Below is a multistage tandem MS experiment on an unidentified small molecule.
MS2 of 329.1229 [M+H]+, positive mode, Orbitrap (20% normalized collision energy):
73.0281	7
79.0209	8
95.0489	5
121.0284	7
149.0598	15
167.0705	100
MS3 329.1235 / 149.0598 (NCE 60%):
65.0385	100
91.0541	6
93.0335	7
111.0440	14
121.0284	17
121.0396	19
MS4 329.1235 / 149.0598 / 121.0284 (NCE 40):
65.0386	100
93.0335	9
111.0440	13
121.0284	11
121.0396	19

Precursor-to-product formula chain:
C15H21O8+, minus C6H12O6 gives C9H9O2+, minus C2H4 gives C7H5O2+
FORMULA: C15H20O8
CLASS: Fatty acyl glycosides
SMILES: O=C(CCOC1OC(CO)C(O)C(O)C1O)c1ccc(O)cc1
